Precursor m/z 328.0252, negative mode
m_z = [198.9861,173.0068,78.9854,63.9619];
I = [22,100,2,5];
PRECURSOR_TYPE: [M-H]-. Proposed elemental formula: C14H10F3NO3S. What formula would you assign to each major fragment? 63.9619 O2S-. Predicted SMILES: O=C(CS(=O)(=O)c1ccc(F)cc1)Nc1ccc(F)cc1F. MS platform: Orbitrap ID-X. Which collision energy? NCE 30%.
